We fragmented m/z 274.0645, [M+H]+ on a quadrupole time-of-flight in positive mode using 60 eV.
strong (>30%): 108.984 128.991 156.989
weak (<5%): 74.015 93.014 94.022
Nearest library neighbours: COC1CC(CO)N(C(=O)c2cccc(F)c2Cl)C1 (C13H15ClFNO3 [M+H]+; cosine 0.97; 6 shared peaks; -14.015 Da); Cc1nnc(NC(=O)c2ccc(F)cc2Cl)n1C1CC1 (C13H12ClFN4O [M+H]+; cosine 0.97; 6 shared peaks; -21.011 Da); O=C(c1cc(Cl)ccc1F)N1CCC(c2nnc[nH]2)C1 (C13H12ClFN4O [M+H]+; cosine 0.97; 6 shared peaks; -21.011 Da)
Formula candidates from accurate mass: C12H13ClFNO3 (+1.6 ppm), C11H16NO3PS (-6.0 ppm), C14H12NO3P (+6.4 ppm), C10H13Cl2N5 (+8.9 ppm); 33 CHNOPSFCl formulas within 10 ppm
What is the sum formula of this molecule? C12H13ClFNO3
Annotated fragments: 128.991 C6H3ClF+; 108.984 C6H2Cl+; 94.022 C6H3F+; 93.014 C6H2F+; 74.015 C6H2+
Give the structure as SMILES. Fc1ccc(Cl)cc1C(=O)N(CC)CCC(=O)O
Name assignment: 3-[1-(5-chloro-2-fluorophenyl)-N-ethylformamido]propanoic acid
